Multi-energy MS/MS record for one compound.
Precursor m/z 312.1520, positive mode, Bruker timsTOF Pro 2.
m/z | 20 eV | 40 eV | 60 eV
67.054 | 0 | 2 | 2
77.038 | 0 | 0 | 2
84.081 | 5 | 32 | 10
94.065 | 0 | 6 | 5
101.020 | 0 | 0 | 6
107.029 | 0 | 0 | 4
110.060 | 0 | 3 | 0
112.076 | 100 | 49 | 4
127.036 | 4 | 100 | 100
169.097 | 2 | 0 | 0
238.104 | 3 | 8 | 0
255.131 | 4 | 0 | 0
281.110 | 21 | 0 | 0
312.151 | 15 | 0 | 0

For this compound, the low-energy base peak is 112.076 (C6H10NO+) and the high-energy base peak is 127.036 (C7H5F2+).
State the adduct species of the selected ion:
[M+H]+
Formula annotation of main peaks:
281.110 C14H15F2N2O2+, 127.036 C7H5F2+, 112.076 C6H10NO+, 84.081 C5H10N+
Give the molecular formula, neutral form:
C15H19F2N3O2
Common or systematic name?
N4-[(2,4-difluorophenyl)methyl]-N1-methylpiperidine-1,4-dicarboxamide
Candidate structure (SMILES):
CNC(=O)N1CCC(C(=O)NCc2ccc(F)cc2F)CC1
